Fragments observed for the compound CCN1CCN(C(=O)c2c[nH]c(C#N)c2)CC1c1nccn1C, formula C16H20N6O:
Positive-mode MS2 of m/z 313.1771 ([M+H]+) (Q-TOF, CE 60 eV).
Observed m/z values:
**ABUNDANT** 119.025 [C6H3N2O+]; 83.061 [C4H7N2+]
**LESS ABUNDANT** 97.077 [C5H9N2+]; 91.030 [C5H3N2+]; 84.081 [C5H10N+]; 112.100 [C6H12N2+]; 84.068 [C4H8N2+]; 113.108 [C6H13N2+]
CCS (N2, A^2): 175.7
